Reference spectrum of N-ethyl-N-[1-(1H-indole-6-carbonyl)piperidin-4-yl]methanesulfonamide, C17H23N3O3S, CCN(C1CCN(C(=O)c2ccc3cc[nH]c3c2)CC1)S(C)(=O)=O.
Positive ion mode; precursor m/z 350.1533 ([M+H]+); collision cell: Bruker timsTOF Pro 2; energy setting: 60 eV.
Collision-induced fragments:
  89.039 = 11
  116.050 = 100 [C8H6N+]
  144.045 = 45 [C9H6NO+]
